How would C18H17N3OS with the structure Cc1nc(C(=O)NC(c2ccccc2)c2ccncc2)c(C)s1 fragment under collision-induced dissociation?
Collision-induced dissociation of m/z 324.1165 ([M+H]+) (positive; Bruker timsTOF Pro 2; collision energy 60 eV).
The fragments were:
	183.0927: 100 <C12H11N2+>
	167.0737: 56 <C12H9N+>
	80.0501: 17 <C5H6N+>
	166.0661: 14 <C12H8N+>
	169.0890: 14 <C12H11N+>
	182.0850: 12 <C12H10N2+>
	140.0177: 10 <C6H6NOS+>
	156.0818: 9
	141.0708: 9
	98.9905: 8
	115.0551: 5
	79.0438: 5
	105.0455: 4 <C6H5N2+>
	232.1007: 4
	107.0616: 3 <C6H7N2+>
	231.0924: 3
